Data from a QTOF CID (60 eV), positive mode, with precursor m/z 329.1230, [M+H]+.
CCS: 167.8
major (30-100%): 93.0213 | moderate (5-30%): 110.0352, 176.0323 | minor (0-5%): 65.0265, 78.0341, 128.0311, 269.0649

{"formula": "C14H15F3N4O2", "fragments": "269.0649 C11H8F3N4O+; 176.0323 C7H5F3NO+; 128.0311 C6H4F2N+; 110.0352 C4H4N3O+", "name": "N-(1-propyl-1H-pyrazol-5-yl)-6-(2,2,2-trifluoroethoxy)pyridine-2-carboxamide", "smiles": "CCCn1nccc1NC(=O)c1cccc(OCC(F)(F)F)n1"}
